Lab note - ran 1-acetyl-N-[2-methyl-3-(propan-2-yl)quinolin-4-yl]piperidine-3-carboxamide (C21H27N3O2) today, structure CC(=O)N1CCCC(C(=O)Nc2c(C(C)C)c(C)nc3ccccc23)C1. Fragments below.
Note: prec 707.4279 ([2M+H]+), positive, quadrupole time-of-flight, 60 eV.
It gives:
84.081/2 [C5H10N+] 112.076/3 [C6H10NO+] 154.086/4 [C8H12NO2+] 201.139/41 [C13H17N2+] 202.124/13 354.218/100 [C21H28N3O2+]
Collision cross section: 261.3
